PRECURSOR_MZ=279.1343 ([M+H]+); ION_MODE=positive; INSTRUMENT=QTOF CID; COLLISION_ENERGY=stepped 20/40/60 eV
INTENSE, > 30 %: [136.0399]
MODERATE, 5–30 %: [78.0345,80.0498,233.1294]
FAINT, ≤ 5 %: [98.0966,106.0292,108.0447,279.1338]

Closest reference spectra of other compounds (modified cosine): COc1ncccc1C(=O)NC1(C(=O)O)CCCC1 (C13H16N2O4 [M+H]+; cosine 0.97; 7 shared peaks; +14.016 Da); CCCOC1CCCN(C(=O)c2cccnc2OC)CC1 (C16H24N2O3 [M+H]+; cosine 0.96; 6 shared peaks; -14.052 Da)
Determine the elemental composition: C14H18N2O4
Calculated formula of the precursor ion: C14H19N2O4+
What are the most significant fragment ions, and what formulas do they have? 233.1294 C13H17N2O2+, 136.0399 C7H6NO2+, 108.0447 C6H6NO+, 106.0292 C6H4NO+, 80.0498 C5H6N+, 78.0345 C5H4N+
SMILES: COc1ncccc1C(=O)NC1(C(=O)O)CCCCC1
Name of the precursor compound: 1-(2-methoxypyridine-3-amido)cyclohexane-1-carboxylic acid
